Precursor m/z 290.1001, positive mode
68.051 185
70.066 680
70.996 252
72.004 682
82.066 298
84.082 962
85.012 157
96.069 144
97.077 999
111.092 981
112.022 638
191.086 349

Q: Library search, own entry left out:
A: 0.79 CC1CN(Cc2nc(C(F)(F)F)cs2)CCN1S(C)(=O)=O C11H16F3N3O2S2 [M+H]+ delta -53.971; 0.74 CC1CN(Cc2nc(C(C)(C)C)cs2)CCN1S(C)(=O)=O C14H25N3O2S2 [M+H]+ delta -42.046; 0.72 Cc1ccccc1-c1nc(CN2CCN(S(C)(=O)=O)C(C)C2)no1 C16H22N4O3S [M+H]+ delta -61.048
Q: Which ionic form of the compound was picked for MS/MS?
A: [M+H]+
Q: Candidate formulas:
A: C8H12FN7O4 (-2.3 ppm), C11H19N3O2S2 (+3.3 ppm), C9H21FNO4PS (+5.3 ppm), C19H12FNO (+8.8 ppm); 37 CHNOPSFCl formulas within 10 ppm
Q: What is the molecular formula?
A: C11H19N3O2S2
Q: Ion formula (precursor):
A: C11H20N3O2S2+
Q: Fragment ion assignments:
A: 112.022 C5H6NS+, 111.092 C6H11N2+, 97.077 C5H9N2+, 84.082 C5H10N+, 70.066 C4H8N+
Q: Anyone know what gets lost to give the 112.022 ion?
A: C6H14N2O2S
Q: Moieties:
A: tertiary amine; sulfonamide; piperazine; thiazole
Q: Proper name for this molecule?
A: (2S)-1-methanesulfonyl-2-methyl-4-[(4-methyl-1,3-thiazol-2-yl)methyl]piperazine
Q: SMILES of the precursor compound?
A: Cc1csc(CN2CCN(S(C)(=O)=O)C(C)C2)n1
Q: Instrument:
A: Bruker timsTOF Pro 2
Q: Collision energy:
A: 60 eV
Q: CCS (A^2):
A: 157.8
